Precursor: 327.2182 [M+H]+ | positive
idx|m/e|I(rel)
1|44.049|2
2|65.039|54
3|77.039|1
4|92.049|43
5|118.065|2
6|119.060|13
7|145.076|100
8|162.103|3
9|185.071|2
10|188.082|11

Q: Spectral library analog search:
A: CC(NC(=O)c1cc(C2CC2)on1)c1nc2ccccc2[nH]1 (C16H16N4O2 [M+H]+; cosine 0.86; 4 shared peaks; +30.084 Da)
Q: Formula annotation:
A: C19H26N4O
Q: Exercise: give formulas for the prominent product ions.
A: 145.076 C9H9N2+, 119.060 C7H7N2+, 65.039 C5H5+
Q: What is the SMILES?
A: c1cccc2[nH]c(C(C)NC(=O)NC3CCC4CCCC4C3)nc12
Q: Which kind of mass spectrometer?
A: Orbitrap ID-X, MSn scans merged into one pseudo-MS2
Q: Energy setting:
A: merged NCE 20/30/40/60
